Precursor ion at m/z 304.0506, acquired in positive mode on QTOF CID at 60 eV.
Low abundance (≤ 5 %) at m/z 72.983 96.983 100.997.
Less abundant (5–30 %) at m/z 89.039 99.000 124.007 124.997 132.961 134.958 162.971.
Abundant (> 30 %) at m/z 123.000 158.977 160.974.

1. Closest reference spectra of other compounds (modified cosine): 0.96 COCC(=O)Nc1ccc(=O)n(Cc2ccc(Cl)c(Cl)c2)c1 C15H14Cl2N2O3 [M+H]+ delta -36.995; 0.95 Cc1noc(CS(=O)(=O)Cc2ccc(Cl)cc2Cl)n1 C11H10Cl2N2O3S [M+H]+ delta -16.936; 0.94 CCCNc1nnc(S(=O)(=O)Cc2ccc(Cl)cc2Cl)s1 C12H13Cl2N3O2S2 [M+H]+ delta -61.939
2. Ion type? [M+H]+
3. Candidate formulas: C12H6F5N3O (+0.7 ppm), C13H15Cl2NO3 (+1.4 ppm), C7H13ClF2N5O2P (-10.0 ppm); 58 CHNOPSFCl formulas within 10 ppm
4. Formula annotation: C13H15Cl2NO3
5. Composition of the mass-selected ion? C13H16Cl2NO3+
6. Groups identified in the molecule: carboxylic acid, alcohol, tertiary amine, benzene ring, piperidine, aryl chloride
7. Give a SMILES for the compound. O=C(O)C1(O)CCCN(Cc2cc(Cl)ccc2Cl)C1
